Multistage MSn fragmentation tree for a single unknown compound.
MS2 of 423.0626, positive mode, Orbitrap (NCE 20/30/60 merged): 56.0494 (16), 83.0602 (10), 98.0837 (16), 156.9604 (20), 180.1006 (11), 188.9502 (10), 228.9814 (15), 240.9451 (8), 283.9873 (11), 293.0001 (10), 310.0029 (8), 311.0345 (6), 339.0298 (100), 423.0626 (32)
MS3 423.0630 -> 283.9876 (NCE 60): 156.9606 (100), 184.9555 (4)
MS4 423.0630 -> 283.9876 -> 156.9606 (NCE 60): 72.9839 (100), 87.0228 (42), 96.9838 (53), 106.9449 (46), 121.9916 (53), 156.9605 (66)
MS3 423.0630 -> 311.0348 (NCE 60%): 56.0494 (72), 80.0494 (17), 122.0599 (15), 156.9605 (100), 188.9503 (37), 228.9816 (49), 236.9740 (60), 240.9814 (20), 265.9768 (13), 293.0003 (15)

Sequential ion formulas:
C18H17Cl2N4O4+ -(C6H9N3O)-> C12H8Cl2NO3+
C18H17Cl2N4O4+ -(C4H4N2O2)-> C14H13Cl2N2O2+
Adduct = [M+H]+
Formula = C18H16Cl2N4O4
Smiles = Cc1nonc1CN1CCN(C(=O)c2cc(=O)c3cc(Cl)cc(Cl)c3o2)CC1
